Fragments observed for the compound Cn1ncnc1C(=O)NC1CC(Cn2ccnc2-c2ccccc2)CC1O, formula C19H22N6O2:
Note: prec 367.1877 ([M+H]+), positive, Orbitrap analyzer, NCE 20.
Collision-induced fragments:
+++ (> 30 %) at m/z 367.187 [C19H23N6O2+].
++ (5–30 %) at m/z 145.076 [C9H9N2+], 284.139 [C16H18N3O2+].
+ (≤ 5 %) at m/z 223.119 [C10H15N4O2+].
